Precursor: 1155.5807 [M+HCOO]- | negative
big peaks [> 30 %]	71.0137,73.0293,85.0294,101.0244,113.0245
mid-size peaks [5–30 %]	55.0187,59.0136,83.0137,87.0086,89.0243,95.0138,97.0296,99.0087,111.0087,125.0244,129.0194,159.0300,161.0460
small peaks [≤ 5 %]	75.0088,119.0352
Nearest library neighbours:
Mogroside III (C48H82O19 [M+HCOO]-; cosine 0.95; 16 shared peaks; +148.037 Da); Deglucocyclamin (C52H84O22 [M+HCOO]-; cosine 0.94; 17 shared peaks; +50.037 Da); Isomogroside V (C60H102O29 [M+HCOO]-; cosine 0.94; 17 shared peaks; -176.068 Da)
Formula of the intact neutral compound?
C53H90O24
Note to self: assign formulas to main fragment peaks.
101.0244 C4H5O3-, 85.0294 C4H5O2-, 71.0137 C3H3O2-
Fingerprint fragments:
113.0245 = hexuronic-acid or hexose ring fragment; 59.0136 = acetate or sugar cross-ring ion
2D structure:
CC(COC1OC(CO)C(O)C(O)C1O)C1CCC2(CCC3(C)C(CCC4C5(C)CCC(OC6OC(CO)C(O)C(O)C6OC6OCC(O)C(O)C6O)C(C)(COC6OC(CO)C(O)C(O)C6O)C5CCC43C)C2O)CO1
Compound:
Hosenkoside M
MS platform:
Orbitrap ID-X
Collision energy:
NCE 60
